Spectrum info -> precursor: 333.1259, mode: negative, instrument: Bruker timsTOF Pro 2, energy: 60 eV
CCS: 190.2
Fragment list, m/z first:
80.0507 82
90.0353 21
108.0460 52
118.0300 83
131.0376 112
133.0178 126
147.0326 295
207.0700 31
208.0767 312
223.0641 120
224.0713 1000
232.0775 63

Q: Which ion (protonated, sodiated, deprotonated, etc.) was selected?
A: [M-H]-
Q: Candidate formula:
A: C20H18N2O3
Q: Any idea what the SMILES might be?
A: Cn1ccc(C(=O)Nc2cc(Cc3ccccc3)ccc2O)cc1=O
